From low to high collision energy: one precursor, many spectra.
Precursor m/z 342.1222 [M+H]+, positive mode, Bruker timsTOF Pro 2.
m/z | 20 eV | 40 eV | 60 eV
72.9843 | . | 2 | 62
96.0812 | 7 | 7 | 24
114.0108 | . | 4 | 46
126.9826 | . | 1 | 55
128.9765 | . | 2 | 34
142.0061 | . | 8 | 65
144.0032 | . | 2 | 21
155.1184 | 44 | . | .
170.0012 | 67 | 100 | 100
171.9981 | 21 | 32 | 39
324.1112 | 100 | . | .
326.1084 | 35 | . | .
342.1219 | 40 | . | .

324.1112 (C15H19ClN3O3+) is most intense at low collision energy but is overtaken by 170.0012 (C7H5ClNO2+) at high collision energy.
Provide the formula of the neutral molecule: C15H20ClN3O4. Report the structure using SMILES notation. CNC(=O)CC1(O)CCCN(C(=O)c2cnc(OC)c(Cl)c2)C1. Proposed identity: 2-[1-(5-chloro-6-methoxypyridine-3-carbonyl)-3-hydroxypiperidin-3-yl]-N-methylacetamide.
